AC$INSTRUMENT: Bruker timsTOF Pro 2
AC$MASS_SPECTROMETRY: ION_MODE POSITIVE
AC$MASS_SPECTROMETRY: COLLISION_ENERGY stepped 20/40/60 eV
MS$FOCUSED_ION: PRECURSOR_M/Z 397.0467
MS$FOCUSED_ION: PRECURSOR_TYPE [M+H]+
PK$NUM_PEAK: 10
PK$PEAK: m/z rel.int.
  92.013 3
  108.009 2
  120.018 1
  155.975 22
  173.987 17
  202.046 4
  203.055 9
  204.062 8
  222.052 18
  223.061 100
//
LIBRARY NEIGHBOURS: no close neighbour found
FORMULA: C17H11F3N2O4S
SMILES: O=C(O)c1cc(S(=O)(=O)Nc2ccccc2-c2cc(F)c(F)c(F)c2)c[nH]1
